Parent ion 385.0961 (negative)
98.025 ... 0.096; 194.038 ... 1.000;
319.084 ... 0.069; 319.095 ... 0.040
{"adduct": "[M+HCOO]-", "formula": "C16H18ClFN2O3", "precursor_ion": "C17H19ClFN2O5-", "fragments": "319.084 C16H16ClN2O3-; 194.038 C10H9ClNO-; 98.025 C4H4NO2-", "smiles": "CC(C)(C(=O)NCCN1C(=O)CCC1=O)c1ccc(Cl)cc1F", "name": "2-(4-chloro-2-fluorophenyl)-N-[2-(2,5-dioxopyrrolidin-1-yl)ethyl]-2-methylpropanamide", "instrument": "Bruker timsTOF Pro 2", "collision_energy": "40 eV", "ccs": "181.3"}
